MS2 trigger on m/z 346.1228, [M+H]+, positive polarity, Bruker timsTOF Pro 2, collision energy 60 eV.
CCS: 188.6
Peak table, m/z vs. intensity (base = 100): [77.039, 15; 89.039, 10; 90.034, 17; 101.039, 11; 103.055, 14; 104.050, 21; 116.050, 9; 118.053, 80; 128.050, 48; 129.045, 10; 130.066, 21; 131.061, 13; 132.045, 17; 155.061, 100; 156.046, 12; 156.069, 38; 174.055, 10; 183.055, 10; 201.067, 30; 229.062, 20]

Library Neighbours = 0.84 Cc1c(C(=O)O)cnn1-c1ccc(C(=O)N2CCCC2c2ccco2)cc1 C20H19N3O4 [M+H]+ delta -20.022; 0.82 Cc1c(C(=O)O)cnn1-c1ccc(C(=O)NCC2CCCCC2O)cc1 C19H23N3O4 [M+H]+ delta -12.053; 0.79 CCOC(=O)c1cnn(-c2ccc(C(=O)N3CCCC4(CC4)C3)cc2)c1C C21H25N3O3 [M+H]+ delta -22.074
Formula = C17H19N3O3S
Precursor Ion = C17H20N3O3S+
Fragments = 201.067 C11H9N2O2+, 155.061 C10H7N2+, 128.050 C9H6N+
Diagnostic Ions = 77.039 = phenyl
Groups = carboxylic acid; amide; thioether; benzene ring; pyrazole
Smiles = Cc1c(C(=O)O)cnn1-c1ccc(C(=O)N2CCSC(C)C2)cc1
